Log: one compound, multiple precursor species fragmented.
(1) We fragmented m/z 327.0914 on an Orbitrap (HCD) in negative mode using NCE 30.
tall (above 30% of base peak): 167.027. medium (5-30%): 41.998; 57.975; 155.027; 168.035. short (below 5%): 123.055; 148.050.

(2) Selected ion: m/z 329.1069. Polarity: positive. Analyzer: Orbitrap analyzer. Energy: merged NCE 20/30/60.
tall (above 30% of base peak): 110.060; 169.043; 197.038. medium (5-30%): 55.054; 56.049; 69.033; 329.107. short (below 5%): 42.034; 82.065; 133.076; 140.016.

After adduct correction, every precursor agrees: 328.0987 from 327.0914 as [M-H]-, 328.0996 from 329.1069 as [M+H]+.
Q: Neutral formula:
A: C16H16N4O2S
Q: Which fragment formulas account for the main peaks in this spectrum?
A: from the [M+H]+ precursor, 169.043 C7H9N2OS+
Q: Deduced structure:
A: Cc1ccc(-c2noc(CSc3nc(=O)c(C)c(C)[nH]3)n2)cc1
